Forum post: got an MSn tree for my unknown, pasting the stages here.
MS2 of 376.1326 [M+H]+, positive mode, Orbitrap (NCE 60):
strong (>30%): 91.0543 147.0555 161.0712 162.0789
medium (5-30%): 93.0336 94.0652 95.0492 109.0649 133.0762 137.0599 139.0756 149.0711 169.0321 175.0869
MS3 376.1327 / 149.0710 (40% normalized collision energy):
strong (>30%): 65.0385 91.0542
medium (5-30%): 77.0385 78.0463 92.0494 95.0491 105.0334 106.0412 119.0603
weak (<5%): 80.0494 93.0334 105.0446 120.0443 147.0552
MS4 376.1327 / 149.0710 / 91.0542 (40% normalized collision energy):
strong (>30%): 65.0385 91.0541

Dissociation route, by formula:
C18H22N3O4S+, minus C10H13NO3S gives C8H9N2O+, minus CH2N2O gives C7H7+
{"formula": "C18H21N3O4S", "smiles": "COc1ccc(S(=O)(=O)NCCc2nc(-c3ccco3)cn2C)c(C)c1"}
